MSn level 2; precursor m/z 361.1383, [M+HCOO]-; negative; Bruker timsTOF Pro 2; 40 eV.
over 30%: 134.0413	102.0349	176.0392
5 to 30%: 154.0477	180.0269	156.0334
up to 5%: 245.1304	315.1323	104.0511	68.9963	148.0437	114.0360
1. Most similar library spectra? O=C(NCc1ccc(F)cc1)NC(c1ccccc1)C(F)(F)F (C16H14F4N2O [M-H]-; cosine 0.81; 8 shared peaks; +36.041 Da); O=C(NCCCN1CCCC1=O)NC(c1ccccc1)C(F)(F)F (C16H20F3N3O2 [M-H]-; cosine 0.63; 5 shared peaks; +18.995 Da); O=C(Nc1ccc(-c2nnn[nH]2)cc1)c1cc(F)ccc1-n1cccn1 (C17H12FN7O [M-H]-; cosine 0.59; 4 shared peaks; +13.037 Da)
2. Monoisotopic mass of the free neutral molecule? 316.1399
3. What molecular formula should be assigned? C15H19F3N2O2
4. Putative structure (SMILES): CC1(NC(=O)NC(c2ccccc2)C(F)(F)F)CCOCC1
5. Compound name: 3-(4-methyloxan-4-yl)-1-(2,2,2-trifluoro-1-phenylethyl)urea
